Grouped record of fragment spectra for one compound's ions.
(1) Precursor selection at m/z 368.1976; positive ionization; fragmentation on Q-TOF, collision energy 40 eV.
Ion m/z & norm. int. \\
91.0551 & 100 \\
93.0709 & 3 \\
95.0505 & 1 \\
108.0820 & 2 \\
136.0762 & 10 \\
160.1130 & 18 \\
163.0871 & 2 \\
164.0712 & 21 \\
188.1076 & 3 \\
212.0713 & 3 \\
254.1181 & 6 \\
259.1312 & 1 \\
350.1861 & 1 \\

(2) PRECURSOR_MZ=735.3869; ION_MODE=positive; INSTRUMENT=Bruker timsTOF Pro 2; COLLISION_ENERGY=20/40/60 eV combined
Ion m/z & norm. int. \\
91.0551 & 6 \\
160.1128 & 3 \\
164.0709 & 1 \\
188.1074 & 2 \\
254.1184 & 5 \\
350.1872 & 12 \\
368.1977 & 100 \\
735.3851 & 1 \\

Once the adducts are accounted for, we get 367.1903 from 368.1976 as [M+H]+; 367.1898 from 735.3869 as [2M+H]+.
{"formula": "C21H25N3O3", "fragments": "from the [M+H]+ precursor, 212.0713 C13H10NO2+, 164.0712 C9H10NO2+, 160.1130 C11H14N+, 136.0762 C8H10NO+, 91.0551 C7H7+", "name": "N-(1-benzyl-2-oxopiperidin-3-yl)-2-hydroxy-6-(propan-2-yl)pyridine-4-carboxamide", "smiles": "CC(C)c1cc(C(=O)NC2CCCN(Cc3ccccc3)C2=O)cc(O)n1"}
